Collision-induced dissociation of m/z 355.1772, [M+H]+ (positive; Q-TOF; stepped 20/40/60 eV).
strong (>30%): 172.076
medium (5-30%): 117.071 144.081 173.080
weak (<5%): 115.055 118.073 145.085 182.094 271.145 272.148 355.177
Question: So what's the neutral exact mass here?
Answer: 354.1692
Question: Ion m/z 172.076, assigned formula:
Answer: C11H10NO+
Question: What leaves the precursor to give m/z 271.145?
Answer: C3H4N2O
Question: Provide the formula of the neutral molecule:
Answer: C19H22N4O3
Question: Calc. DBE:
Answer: 11
Question: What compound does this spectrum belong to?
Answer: 2-[(2R,4S)-4-methoxy-2-(5-methyl-1,3,4-oxadiazol-2-yl)pyrrolidine-1-carbonyl]-4,5-dimethyl-1H-indole
Question: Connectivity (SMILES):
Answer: C1(c2nnc(C)o2)CC(OC)CN1C(=O)c1cc2c(C)c(C)ccc2[nH]1
